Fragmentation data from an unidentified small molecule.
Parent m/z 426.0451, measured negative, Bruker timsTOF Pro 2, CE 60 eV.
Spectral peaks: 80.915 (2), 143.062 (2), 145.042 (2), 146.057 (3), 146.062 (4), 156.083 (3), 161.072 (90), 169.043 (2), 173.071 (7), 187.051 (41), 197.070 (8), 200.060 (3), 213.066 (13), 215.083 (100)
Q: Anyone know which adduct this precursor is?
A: [M-H]-
Q: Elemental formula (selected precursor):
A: C20H17BrN3O3-
Q: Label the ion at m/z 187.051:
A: C10H7N2O2-
Q: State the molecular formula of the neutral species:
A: C20H18BrN3O3
Q: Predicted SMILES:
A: O=C1CCc2cc(NC(=O)C3CC(=O)N(c4ccccc4Br)C3)ccc2N1
